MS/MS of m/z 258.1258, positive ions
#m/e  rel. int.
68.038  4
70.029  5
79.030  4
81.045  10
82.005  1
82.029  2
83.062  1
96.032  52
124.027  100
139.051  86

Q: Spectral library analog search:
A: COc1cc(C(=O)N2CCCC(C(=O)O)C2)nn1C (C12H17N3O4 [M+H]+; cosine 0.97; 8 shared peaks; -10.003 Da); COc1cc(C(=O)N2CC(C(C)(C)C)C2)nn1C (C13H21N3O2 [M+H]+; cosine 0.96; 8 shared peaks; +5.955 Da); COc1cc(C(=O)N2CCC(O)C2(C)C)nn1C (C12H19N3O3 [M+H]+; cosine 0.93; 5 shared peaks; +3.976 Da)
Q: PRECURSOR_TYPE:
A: [M+H]+
Q: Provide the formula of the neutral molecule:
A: C11H16FN3O3
Q: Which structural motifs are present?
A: amide, methoxy, morpholine, pyrazole
Q: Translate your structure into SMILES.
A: COc1cc(C(=O)N2CCOC(CF)C2)nn1C
Q: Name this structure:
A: 2-(fluoromethyl)-4-(5-methoxy-1-methyl-1H-pyrazole-3-carbonyl)morpholine
Q: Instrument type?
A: Bruker timsTOF Pro 2
Q: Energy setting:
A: 60 eV
Q: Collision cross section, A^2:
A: 153.9
